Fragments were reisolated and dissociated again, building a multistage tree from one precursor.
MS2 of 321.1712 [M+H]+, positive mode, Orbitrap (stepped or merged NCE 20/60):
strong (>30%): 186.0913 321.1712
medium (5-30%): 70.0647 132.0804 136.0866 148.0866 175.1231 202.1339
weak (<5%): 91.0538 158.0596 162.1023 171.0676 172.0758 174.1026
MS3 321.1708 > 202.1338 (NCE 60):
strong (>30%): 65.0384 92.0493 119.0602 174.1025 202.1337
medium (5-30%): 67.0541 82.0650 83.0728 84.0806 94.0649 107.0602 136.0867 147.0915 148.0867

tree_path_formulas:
C19H21N4O+ -(C7H5NO)-> C12H16N3+
Give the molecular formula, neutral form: C19H20N4O
Resolved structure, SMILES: c1ccc2oc(C3CCCN(c4ncnc5c4CCC5)C3)nc2c1
